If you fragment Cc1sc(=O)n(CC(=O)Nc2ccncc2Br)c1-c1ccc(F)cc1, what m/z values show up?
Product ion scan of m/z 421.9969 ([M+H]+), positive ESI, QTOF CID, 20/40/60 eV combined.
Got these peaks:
194.0440	100	C10H9FNS+
172.9715	95
222.0389	33	C11H9FNOS+
421.9973	19	C17H14BrFN3O2S+
167.0332	14
250.0339	13	C12H9FNO2S+
133.0454	10
152.0097	10
94.0527	7	C5H6N2+
123.0607	6
134.0520	6
166.0255	4
162.0716	3
147.0273	3
Collision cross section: 189.5
